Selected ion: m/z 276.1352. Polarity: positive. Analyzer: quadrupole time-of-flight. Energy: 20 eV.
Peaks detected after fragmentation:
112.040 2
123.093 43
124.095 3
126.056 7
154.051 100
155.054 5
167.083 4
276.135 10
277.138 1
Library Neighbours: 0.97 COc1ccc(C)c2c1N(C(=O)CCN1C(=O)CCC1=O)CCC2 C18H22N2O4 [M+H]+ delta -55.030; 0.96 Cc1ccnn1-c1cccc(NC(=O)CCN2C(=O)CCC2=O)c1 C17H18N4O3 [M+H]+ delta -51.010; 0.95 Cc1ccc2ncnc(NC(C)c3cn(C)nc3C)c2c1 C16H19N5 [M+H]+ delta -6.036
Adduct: [M+H]+
Neutral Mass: 275.1270
Candidate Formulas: C6H19ClFN7O2 (+2.3 ppm), C14H17N3O3 (+3.4 ppm), C9H17F4N3O2 (+8.1 ppm); 18 CHNOPSFCl formulas within 10 ppm
Formula: C14H17N3O3
Fragments: 154.051 C7H8NO3+; 126.056 C6H8NO2+; 123.093 C7H11N2+
Smiles: Cc1cccnc1N(C)C(=O)CCN1C(=O)CCC1=O
Name: 3-(2,5-dioxopyrrolidin-1-yl)-N-methyl-N-(3-methylpyridin-2-yl)propanamide
